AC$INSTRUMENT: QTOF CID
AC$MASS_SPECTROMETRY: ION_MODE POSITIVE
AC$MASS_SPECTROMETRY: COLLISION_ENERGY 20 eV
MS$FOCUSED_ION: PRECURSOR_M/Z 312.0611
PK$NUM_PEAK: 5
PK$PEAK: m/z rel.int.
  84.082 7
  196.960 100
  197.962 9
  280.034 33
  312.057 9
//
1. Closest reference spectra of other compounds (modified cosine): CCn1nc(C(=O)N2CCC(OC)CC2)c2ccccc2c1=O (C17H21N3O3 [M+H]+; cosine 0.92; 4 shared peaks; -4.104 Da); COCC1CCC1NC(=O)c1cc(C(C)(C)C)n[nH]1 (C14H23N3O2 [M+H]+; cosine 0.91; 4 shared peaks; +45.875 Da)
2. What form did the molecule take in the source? [M+H-H2O]+
3. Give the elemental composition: C14H20BrNO3
4. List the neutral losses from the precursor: CH4O (methanol) to 280.034
5. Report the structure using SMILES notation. COCCC(C)(O)CNC(=O)c1ccc(Br)c(C)c1
